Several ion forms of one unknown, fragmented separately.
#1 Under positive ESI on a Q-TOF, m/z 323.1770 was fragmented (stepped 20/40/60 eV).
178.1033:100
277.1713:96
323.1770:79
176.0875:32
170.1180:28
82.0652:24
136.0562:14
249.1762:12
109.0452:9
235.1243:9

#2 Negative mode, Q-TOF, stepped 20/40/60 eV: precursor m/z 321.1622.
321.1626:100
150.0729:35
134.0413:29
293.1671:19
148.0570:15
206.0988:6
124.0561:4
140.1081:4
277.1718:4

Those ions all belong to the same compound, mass 322.1697 from 323.1770 as [M+H]+; 322.1695 from 321.1622 as [M-H]-.
formula	C17H23FN2O3
fragments	from the [M+H]+ precursor, 277.1713 C16H22FN2O+; 178.1033 C11H13FN+; 176.0875 C11H11FN+; 170.1180 C9H16NO2+; 82.0652 C5H8N+
smiles	CCCN(CC(=O)O)C1CCCN(c2ccc(F)cc2C)C1=O
